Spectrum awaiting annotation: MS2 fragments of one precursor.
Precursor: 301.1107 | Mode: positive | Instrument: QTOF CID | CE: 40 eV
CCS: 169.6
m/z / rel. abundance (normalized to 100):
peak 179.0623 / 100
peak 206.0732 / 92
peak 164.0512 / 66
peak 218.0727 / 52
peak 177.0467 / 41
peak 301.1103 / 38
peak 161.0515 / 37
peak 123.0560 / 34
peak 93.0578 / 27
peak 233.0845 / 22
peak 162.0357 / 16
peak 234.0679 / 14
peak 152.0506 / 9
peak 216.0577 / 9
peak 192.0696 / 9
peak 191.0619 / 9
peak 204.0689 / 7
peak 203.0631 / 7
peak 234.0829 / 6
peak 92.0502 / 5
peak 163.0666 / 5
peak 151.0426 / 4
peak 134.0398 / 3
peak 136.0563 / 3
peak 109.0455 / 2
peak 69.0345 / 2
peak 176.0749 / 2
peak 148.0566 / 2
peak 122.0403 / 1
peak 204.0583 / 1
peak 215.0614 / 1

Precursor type [M+H]+; M(neutral) = 301.1107 - 1.0073 = 300.1034 Da.
Taking C15H13FN4O2 from the 44 candidates at 10 ppm (+3.9 ppm error, RDBE 11).
Candidate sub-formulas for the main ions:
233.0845 C11H10FN4O+, loss of C4H4O
192.0696 C10H9FN2O+, loss of C5H5N2O
191.0619 C10H8FN2O+, loss of C5H6N2O
179.0623 C9H8FN2O+, loss of C6H6N2O
177.0467 C9H6FN2O+, loss of C6H8N2O
162.0357 C9H5FNO+, loss of C6H9N3O
161.0515 C9H6FN2+, loss of C6H8N2O2
Conclusion: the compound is C1(c2nc(Cn3cnc4cc(F)c(C)cc4c3=O)no2)CC1, formula C15H13FN4O2.
Isomeric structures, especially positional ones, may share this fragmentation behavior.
